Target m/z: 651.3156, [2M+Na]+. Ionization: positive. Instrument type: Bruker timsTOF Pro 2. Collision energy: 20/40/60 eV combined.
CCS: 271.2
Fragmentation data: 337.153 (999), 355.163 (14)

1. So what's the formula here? C18H22N2O3
2. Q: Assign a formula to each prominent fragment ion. 337.153 C18H22N2NaO3+
